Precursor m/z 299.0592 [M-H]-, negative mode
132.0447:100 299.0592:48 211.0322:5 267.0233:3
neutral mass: 300.0666
formula: C16H13ClN2O2
rdbe: 11
groups: amide; benzene ring; pyridine; furan; aryl chloride
smiles: n1c(C)ccc2oc(C(=O)Nc3cccc(Cl)c3C)cc12
instrument: Orbitrap ID-X
collision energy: stepped or merged NCE 20/30/60
